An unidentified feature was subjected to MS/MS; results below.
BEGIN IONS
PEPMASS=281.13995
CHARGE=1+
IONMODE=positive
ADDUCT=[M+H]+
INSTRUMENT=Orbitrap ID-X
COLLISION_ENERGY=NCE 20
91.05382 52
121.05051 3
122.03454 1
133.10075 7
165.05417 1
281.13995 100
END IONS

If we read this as [M+H]+, the neutral should be 281.13995 - 1.0073 = 280.1327 Da.
9 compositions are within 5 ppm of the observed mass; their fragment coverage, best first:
C16H16N4O +0.9 ppm, 98%
C13H17FN4O2 -3.1 ppm, 98%
C16H24S2 +2.6 ppm, 91%
C14H21N2O2P -5.0 ppm, 91%
C8H18ClFN8 -0.1 ppm, 13%
Fragment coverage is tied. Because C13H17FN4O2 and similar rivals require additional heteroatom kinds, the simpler C16H16N4O is chosen (+0.9 ppm; RDBE 11).
Sub-formulas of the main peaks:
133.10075 C10H13+, loss of C6H4N4O
121.05051 C5H5N4+, loss of C11H12O
91.05382 C7H7+, loss of C9H10N4O; benzyl/tropylium
Structure: CCC(Cc1ccccc1)c1nc(-c2ncccn2)no1 (C16H16N4O).
